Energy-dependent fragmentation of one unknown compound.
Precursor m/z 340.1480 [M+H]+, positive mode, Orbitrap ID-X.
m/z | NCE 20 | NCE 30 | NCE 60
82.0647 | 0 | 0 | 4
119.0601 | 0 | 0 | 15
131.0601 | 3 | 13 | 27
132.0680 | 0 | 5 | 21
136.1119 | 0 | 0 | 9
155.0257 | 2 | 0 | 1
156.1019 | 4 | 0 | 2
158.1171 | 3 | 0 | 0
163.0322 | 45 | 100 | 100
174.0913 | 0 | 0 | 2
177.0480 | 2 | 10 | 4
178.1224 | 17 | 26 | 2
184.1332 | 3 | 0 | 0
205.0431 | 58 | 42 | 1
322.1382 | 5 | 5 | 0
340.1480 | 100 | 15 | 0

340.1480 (C19H22N3OS+) is most intense at low collision energy but is overtaken by 163.0322 (C8H7N2S+) at high collision energy.
Which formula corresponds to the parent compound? C19H21N3OS
Predicted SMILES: Cc1cc(C)c(NC(=O)CSCc2nc3ccccc3[nH]2)c(C)c1
